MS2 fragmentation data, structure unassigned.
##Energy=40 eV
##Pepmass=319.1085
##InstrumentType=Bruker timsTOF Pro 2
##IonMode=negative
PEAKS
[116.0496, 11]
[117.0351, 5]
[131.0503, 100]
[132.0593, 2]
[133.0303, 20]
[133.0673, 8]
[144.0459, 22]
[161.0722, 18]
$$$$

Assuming [M-H]-, what neutral mass results? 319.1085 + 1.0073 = 320.1158 Da.
We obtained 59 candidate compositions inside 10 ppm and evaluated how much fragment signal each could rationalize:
C9H14F2N8O3 +0.3 ppm, 100%
C7H16F4N8S +0.9 ppm, 100%
C19H16N2O3 -1.0 ppm, 100%
C12H13FN8O2 +3.8 ppm, 100%
Fragment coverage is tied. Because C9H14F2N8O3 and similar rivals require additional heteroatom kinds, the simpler C19H16N2O3 is chosen (-1.0 ppm; RDBE 13).
Explained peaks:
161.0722 C9H9N2O-, loss of C10H6O2
144.0459 C9H6NO-, loss of C10H9NO2
133.0673 C9H9O-, loss of C10H6N2O2
131.0503 C9H7O-, loss of C10H8N2O2
116.0496 C8H6N-, loss of C11H9NO3
Each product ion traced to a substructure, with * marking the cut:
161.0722 *N1c2ccccc2CC1C(N)=O
133.0673 *c1c(C)oc2ccccc12
131.0503 *c1c(C)oc2ccccc12
116.0496 *C1Cc2ccccc2N1*
Output: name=(2S)-1-(2-methyl-1-benzofuran-3-carbonyl)-2,3-dihydro-1H-indole-2-carboxamide; formula=C19H16N2O3; smiles=Cc1oc2ccccc2c1C(=O)N1c2ccccc2CC1C(N)=O
